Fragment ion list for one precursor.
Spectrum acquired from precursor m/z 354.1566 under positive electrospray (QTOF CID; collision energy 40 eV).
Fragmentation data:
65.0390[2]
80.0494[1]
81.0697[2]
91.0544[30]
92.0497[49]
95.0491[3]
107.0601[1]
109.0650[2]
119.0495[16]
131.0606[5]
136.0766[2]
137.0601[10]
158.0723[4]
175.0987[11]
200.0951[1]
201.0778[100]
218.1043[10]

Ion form [M+H]+; neutral M computed as 354.1566 - 1.0073 = 353.1493.
formula_candidates=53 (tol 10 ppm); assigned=C18H19N5O3; error=+1.5 ppm; rdbe=12
Fragments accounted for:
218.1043 C10H12N5O+, loss of C8H8O2
201.0778 C10H9N4O+, loss of C8H11NO2
175.0987 C9H11N4+, loss of C9H9NO3
158.0723 C9H8N3+, loss of C9H12N2O3
137.0601 C8H9O2+, loss of C10H11N5O
131.0606 C8H7N2+, loss of C10H13N3O3
119.0495 C8H7O+, loss of C10H13N5O2
92.0497 C6H6N+, loss of C12H14N4O3
91.0544 C7H7+, loss of C11H13N5O3; benzyl/tropylium
Substructure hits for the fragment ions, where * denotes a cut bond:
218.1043 *NC(=O)Nc1ccn(Cc2ccccn2)n1
201.0778 *C(=O)Nc1ccn(Cc2ccccn2)n1
175.0987 *Nc1ccn(Cc2ccccn2)n1
158.0723 *c1ccn(Cc2ccccn2)n1
Pretty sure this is n1ccccc1Cn1ccc(NC(=O)NC(CO)c2cccc(O)c2)n1 - formula checks out as C18H19N5O3.
